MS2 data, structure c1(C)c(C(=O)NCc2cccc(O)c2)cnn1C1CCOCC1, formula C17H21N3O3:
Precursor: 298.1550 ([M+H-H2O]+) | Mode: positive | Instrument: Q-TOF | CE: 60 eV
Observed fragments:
msms <- data.frame(productMz = c(77.0392, 104.0502, 131.0611, 159.0565),
  relInt = c(34, 100, 40, 48))
CCS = 165.3
